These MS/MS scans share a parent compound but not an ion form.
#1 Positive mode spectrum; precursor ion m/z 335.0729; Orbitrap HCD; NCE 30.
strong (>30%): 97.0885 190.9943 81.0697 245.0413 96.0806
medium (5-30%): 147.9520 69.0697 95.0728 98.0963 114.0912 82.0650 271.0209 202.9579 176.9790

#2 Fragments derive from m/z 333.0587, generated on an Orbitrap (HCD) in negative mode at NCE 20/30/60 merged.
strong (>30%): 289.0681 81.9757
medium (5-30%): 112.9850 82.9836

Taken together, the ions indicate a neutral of 334.0656 from 335.0729 as [M+H]+; 334.0660 from 333.0587 as [M-H]-.
Q: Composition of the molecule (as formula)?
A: C12H18N2O5S2
Q: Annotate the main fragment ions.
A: from the [M+H]+ precursor, 245.0413 C9H13N2O2S2+; 190.9943 C5H7N2O2S2+; 97.0885 C6H11N+; 96.0806 C6H10N+; 81.0697 C6H9+
Q: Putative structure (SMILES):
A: CCOCC1CCCN(S(=O)(=O)c2csnc2C(=O)O)C1
